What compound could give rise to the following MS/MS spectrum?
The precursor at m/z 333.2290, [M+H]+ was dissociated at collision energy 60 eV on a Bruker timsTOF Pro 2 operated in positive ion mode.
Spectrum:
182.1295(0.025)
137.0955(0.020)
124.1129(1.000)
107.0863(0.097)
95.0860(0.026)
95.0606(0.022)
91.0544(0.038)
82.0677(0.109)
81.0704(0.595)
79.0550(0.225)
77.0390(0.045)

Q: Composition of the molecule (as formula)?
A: C18H28N4O2
Q: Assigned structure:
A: Cn1cc(C2(C)CN(C(=O)C3CC4CCCCC4N3)CCO2)cn1
